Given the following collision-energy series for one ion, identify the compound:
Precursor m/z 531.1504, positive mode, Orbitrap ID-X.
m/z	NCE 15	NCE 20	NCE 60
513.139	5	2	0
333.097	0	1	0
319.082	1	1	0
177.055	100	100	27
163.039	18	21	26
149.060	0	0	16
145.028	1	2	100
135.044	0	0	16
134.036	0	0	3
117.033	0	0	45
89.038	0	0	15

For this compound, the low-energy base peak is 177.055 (C10H9O3+) and the high-energy base peak is 145.028 (C9H5O2+).
ADDUCT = [M+H]+
FORMULA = C26H26O12
CLASS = Organooxygen compounds / Alcohols and polyols
SMILES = COc1ccc(C=CC(=O)OC2C(O)CC(O)(C(=O)O)CC2OC(=O)C=Cc2ccc(O)c(O)c2)cc1O
